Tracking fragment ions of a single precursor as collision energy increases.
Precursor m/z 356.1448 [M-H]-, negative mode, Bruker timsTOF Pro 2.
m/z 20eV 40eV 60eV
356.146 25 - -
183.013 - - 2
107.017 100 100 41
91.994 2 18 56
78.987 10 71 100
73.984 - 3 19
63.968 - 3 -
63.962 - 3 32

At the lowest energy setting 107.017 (C3H7O2S-) is the base peak; at the highest, 78.987 (CH3O2S-) is.
fragments: 107.017 C3H7O2S-, 78.987 CH3O2S-, 63.962 O2S-
formula: C16H24FN3O3S
smiles: CC(C(=O)NCCN1CCN(c2ccc(F)cc2)CC1)S(C)(=O)=O
name: N-{2-[4-(4-fluorophenyl)piperazin-1-yl]ethyl}-2-methanesulfonylpropanamide
